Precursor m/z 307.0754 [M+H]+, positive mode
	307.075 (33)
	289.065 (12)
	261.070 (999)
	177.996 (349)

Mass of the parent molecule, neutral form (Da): 306.0674. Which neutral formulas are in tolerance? C8H13F3N2O7 (+2.1 ppm), C14H14N2O4S (+2.3 ppm), C8H15N6O3PS (+5.6 ppm), C7H17ClFN4O4P (+6.9 ppm); 70 CHNOPSFCl formulas within 10 ppm. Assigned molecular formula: C14H14N2O4S. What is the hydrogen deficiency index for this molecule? 9. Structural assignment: OC(=O)C1(NC(=O)c2ncoc2-c2cccs2)CCCC1. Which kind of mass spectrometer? Bruker timsTOF Pro 2. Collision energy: 20 eV. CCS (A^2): 165.8.
